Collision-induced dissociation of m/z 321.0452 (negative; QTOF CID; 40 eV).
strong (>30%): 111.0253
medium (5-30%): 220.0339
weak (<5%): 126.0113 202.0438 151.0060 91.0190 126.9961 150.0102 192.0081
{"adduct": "[M-H]-", "neutral_mass": "322.0520", "candidate_formulas": "C15H12ClFN2O3 (+1.3 ppm), C13H8F2N4O4 (+3.5 ppm), C9H13F3O9 (+4.1 ppm), C14H17Cl2FO3 (-4.4 ppm), C9H13ClFN6O2P (+4.5 ppm); 94 CHNOPSFCl formulas within 10 ppm", "formula": "C15H12ClFN2O3", "smiles": "NC(=O)c1c(Cl)cccc1NC(=O)COc1ccccc1F", "name": "2-chloro-6-[2-(2-fluorophenoxy)acetamido]benzamide"}
